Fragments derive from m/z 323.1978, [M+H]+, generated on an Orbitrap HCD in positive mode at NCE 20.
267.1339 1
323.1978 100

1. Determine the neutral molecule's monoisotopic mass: 322.1906
2. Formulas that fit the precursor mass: C18H22N6 (-0.2 ppm), C10H23F5N6 (+0.3 ppm), C15H31O5P (-1.2 ppm); 13 CHNOPSFCl formulas within 5 ppm
3. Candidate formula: C18H22N6
4. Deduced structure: c1cc(C#N)ncc1N1CCN(c2ccc(C(C)(C)C)nn2)CC1
